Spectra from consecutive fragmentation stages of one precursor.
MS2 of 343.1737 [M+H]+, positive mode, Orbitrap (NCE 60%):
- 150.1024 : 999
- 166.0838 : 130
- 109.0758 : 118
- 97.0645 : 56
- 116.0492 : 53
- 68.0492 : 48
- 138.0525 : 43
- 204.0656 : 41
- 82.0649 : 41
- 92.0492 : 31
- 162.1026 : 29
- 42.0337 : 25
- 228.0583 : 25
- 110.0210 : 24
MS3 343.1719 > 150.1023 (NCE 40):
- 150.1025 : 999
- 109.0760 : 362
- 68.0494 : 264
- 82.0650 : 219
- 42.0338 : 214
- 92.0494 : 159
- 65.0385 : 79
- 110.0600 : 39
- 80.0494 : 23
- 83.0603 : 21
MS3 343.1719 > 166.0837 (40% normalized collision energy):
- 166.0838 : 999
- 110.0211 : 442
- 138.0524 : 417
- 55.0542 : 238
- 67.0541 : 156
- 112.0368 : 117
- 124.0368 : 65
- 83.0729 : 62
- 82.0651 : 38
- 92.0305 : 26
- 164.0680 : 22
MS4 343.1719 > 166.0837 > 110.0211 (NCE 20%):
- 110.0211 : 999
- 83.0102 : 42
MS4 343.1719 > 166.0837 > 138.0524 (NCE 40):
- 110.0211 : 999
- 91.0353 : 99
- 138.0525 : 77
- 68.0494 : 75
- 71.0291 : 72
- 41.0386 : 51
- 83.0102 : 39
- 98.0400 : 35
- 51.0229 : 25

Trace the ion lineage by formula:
C16H22F3N4O+ -(C8H10F3NO)-> C8H12N3+
C16H22F3N4O+ -(C9H11N3O)-> C7H11F3N+ -(C4H8)-> C3H3F3N+
C16H22F3N4O+ -(C9H11N3O)-> C7H11F3N+ -(C2H4)-> C5H7F3N+
Molecular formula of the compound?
C16H21F3N4O
Give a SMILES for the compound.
Cc1nc(NC(=O)C2CCCN(CC(F)(F)F)C2)cc(C2CC2)n1
